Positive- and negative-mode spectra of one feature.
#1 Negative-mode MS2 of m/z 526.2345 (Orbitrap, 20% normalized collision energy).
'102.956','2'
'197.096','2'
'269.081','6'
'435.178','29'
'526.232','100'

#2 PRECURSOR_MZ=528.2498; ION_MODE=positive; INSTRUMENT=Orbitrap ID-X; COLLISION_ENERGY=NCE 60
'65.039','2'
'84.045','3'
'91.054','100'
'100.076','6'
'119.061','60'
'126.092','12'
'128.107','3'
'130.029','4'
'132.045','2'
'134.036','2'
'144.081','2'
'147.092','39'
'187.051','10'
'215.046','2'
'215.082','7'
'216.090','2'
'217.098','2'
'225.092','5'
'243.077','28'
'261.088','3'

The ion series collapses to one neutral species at 527.2418 from 526.2345 as [M-H]-; 527.2425 from 528.2498 as [M+H]+.
Which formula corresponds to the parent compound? C31H33N3O5. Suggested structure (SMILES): Cc1cc(C(O)=C2C(=O)C(=O)N(CCCN3CCOCC3)C2c2ccncc2)ccc1OCc1ccccc1.
